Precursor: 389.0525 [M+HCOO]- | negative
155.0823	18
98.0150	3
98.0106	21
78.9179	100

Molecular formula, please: C14H18BrFN2O2. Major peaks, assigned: 155.0823 C7H11N2O2-; 98.0106 C3H2N2O2-; 78.9179 Br-. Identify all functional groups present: amide; benzene ring; aryl fluoride; aryl bromide. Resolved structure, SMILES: Cc1c(Br)cc(F)cc1C(=O)N(CC(N)=O)CC(C)C. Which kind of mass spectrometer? Bruker timsTOF Pro 2. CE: 60 eV. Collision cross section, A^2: 190.8.
